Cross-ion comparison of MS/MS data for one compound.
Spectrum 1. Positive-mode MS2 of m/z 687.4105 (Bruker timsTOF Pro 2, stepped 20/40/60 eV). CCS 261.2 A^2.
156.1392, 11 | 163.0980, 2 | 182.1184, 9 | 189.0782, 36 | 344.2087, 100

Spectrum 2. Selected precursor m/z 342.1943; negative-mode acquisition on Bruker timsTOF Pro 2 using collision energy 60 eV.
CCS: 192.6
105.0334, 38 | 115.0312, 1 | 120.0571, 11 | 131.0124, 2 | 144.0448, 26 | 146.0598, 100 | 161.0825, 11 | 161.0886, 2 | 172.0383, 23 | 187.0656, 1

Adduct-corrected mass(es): 343.2016 from 687.4105 as [2M+H]+, 343.2016 from 342.1943 as [M-H]-.
Based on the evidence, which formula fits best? C18H25N5O2. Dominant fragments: from the [M-H]- precursor, 161.0825 C8H9N4-; 105.0334 C7H5O-. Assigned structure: Cc1nn(C)c2ncc(NC(=O)N3CCCC3C3CCOCC3)cc12.
